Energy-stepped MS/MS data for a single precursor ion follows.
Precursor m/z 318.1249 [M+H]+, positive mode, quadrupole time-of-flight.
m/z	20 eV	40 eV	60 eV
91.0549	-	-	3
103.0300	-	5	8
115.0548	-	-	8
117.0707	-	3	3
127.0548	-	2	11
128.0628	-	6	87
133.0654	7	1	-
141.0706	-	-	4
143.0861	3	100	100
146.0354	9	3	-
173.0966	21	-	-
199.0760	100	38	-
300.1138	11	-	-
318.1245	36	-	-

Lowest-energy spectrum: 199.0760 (C13H11O2+) on top. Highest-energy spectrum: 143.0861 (C11H11+) on top.
Composition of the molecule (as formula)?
C19H15N3O2
Compound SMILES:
C(C)c1ccc(-c2ccc(C(=O)Nc3ccc(C#N)cn3)o2)cc1
Putative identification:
N-(5-cyanopyridin-2-yl)-5-(4-ethylphenyl)furan-2-carboxamide
